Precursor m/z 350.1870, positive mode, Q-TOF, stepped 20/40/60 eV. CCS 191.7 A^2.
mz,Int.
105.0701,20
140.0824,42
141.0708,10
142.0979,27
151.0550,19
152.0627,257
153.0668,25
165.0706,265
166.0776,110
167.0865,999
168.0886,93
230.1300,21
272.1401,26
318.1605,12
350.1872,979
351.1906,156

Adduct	[M+H]+
Formula	C21H23N3O2
Smiles	C(=O)(CC(c1ccccc1)c1ccccc1)Nc1cnn(CCOC)c1
